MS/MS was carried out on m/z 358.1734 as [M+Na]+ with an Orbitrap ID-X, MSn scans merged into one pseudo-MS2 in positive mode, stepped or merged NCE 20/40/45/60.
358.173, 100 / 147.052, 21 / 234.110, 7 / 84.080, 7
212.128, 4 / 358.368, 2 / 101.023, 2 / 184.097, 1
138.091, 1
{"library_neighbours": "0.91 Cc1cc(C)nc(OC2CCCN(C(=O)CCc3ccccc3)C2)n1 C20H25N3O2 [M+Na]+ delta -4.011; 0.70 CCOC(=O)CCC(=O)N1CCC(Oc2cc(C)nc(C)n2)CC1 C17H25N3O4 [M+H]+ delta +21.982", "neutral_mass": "335.1845", "formula": "C17H25N3O4", "smiles": "CCOC(=O)CCC(=O)N1CCCC(Oc2nc(C)cc(C)n2)C1"}
